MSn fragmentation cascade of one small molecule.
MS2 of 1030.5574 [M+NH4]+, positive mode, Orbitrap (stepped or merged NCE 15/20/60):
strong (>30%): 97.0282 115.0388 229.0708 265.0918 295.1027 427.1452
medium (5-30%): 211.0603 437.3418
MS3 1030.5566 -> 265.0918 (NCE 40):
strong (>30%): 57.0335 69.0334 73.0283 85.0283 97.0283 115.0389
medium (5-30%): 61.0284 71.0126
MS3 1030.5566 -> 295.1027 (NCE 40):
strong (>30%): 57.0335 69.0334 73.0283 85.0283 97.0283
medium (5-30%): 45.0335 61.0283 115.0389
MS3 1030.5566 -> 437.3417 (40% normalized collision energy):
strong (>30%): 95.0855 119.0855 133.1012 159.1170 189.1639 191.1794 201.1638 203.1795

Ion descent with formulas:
C51H84NO20+ -(C41H67NO12)-> C10H17O8+
C51H84NO20+ -(C40H65NO11)-> C11H19O9+
C51H84NO20+ -(C21H39NO18)-> C30H45O2+
Q: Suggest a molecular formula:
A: C51H80O20
Q: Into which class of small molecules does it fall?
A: Lipids and lipid-like molecules > Prenol lipids > Terpene glycosides
Q: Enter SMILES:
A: C1OC(OC2C(COC3OCC(O)C(OC4OCC(O)C(O)C4O)C3O)OC(OC3CCC4(C)C(CCC5(C)C4CC=C4C6C(C)C(=C)CCC6(C(=O)O)CCC45C)C3(C)C)C(O)C2O)C(O)C(O)C1O
